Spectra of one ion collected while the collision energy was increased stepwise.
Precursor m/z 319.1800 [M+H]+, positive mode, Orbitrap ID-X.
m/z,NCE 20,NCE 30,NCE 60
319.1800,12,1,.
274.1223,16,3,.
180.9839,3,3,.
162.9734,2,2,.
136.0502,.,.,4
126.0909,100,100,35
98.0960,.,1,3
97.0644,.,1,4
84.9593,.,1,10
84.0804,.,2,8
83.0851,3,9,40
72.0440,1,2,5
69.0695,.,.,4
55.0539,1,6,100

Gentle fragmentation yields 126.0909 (C7H12NO+) as the main ion, while stronger fragmentation makes 55.0539 (C4H7+) the main ion.
1. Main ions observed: 274.1223 C11H20N3O3S+, 126.0909 C7H12NO+, 83.0851 C6H11+, 55.0539 C4H7+
2. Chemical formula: C13H26N4O3S
3. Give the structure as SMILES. C1CC(C)CCN1C(=O)N1CCN(S(=O)(=O)N(C)C)CC1
